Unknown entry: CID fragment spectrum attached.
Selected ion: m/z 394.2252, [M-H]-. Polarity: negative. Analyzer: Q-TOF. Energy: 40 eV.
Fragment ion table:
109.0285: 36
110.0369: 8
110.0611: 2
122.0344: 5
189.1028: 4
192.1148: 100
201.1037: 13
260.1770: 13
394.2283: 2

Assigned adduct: [M-H]-. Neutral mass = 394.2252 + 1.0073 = 395.2325 Da.
Elemental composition C22H29N5O2 (+0.9 ppm, RDBE 11), picked from 36 formulas within 10 ppm.
Annotated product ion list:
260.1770 C15H22N3O-, loss of C7H6N2O
201.1037 C12H13N2O-, loss of C10H15N3O
192.1148 C10H14N3O-, loss of C12H14N2O
189.1028 C11H13N2O-, loss of C11H15N3O
122.0344 C5H4N3O-, loss of C17H24N2O
110.0369 C4H4N3O-, loss of C18H24N2O
Interpreted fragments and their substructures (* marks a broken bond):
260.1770 *C1CCN(c2cncc(OCC3CCCC3)n2)CC1
201.1037 *CCC(CC*)C(=O)NCc1cccnc1
Correct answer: O=C(NCc1cccnc1)C1CCN(c2cncc(OCC3CCCC3)n2)CC1 with formula C22H29N5O2
